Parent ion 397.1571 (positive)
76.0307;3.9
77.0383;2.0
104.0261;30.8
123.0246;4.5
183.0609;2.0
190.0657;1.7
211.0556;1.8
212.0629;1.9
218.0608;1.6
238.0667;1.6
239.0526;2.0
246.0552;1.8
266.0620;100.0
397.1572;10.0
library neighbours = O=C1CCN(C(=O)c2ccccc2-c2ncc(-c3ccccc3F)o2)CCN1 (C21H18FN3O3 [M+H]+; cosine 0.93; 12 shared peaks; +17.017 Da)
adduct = [M+H]+
formula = C22H21FN2O4
fragments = 266.0620 C16H9FNO2+, 104.0261 C7H4O+, 76.0307 C6H4+
rdbe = 13
smiles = CCN(CC)C(=O)COC(=O)c1ccccc1-c1ncc(-c2ccccc2F)o1
instrument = Bruker timsTOF Pro 2
collision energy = 20/40/60 eV combined
ccs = 193.7
